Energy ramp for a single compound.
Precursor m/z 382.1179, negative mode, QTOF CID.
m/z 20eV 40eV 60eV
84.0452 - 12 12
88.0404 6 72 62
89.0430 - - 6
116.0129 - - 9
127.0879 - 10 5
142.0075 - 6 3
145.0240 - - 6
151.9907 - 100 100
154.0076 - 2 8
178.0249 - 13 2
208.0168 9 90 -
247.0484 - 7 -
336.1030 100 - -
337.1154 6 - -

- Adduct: [M+HCOO]-
- Empirical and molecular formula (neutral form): C16H20ClN3O3
- Top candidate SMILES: CC1CN(C(=O)CN2CCOc3ccc(Cl)cc32)CC1C(N)=O
